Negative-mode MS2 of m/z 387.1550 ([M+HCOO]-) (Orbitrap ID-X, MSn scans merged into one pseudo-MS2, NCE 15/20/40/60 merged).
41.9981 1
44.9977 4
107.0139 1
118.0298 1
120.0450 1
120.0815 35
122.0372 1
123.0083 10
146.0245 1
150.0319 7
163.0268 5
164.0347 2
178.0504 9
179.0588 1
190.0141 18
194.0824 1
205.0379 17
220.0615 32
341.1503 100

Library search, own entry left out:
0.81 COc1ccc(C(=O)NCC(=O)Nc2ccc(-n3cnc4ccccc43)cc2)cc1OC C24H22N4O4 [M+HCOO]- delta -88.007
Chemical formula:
C19H22N2O4
Assign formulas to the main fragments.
341.1503 C19H21N2O4-, 220.0615 C11H10NO4-, 205.0379 C10H7NO4-, 178.0504 C9H8NO3-, 163.0268 C8H5NO3-, 150.0319 C8H6O3-, 120.0815 C8H10N-
Structure, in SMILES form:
COc1ccc(C(=O)NCC(=O)Nc2cc(C)cc(C)c2)cc1OC
